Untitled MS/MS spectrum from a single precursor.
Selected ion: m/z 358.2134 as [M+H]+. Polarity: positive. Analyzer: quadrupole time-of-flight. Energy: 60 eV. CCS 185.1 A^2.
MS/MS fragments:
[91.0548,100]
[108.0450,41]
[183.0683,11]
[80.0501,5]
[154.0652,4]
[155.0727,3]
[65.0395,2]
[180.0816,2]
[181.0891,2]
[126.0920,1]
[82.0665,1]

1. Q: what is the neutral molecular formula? C20H27N3O3
2. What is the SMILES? Cc1cc(C(=O)NCC2(CO)COCC(C)N2Cc2ccccc2)c[nH]1
